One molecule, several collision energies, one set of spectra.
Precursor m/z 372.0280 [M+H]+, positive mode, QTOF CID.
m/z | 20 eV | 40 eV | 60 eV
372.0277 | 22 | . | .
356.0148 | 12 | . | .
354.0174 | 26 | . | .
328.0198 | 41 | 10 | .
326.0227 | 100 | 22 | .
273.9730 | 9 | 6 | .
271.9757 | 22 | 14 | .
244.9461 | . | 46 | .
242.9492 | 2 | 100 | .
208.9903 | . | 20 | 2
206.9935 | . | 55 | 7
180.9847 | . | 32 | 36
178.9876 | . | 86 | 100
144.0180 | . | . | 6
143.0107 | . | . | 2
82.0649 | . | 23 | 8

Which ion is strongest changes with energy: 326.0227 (C12H12ClF3NO2S+) at the low end, 178.9876 (C7H3ClF3+) at the high end.
FORMULA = C13H13ClF3NO4S
SMILES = O=C(O)C1CCN(S(=O)(=O)c2ccc(Cl)c(C(F)(F)F)c2)CC1
NAME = 1-[4-chloro-3-(trifluoromethyl)benzenesulfonyl]piperidine-4-carboxylic acid
